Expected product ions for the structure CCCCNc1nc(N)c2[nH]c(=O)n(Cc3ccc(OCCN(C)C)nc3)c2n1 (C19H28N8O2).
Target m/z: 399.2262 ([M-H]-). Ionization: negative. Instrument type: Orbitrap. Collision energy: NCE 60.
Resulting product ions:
122.023, 1000; 163.037, 476 = C5H3N6O-; 220.107, 436 = C9H12N6O-; 270.073, 295 = C11H8N7O2-; 221.115, 221 = C9H13N6O-; 205.120, 195 = C9H13N6-; 164.045, 175 = C5H4N6O-
